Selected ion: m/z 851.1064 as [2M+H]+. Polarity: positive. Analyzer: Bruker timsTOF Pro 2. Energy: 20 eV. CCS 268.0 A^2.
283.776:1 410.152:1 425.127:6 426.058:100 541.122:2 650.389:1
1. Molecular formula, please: C20H15N3O4S2
